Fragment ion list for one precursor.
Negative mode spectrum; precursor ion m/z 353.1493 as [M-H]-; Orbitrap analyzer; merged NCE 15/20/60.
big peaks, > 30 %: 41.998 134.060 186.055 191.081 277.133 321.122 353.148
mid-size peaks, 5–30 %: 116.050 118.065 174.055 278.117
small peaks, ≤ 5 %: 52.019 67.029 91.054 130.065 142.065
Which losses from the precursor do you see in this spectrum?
CH4O (methanol) to 321.122
Formula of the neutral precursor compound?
C20H22N2O4
Assigned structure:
c1cccc(CC(NC(=O)CNC(=O)c2ccc(C)cc2)C(=O)OC)c1
